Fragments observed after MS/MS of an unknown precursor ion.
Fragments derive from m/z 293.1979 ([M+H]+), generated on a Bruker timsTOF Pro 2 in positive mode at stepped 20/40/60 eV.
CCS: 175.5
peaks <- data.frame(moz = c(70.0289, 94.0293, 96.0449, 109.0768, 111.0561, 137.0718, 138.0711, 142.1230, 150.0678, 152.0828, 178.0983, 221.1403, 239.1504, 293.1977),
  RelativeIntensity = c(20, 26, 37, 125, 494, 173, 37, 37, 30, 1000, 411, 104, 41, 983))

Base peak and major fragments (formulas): 178.0983 C9H12N3O+, 152.0828 C7H10N3O+, 137.0718 C7H9N2O+, 111.0561 C5H7N2O+, 109.0768 C6H9N2+
Chemical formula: C15H24N4O2
Structural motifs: methoxy; tertiary amine; aniline nitrogen; piperazine; pyrimidine
What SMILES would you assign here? COc1cc(N2CCN(CCOC3CCC3)CC2)ncn1
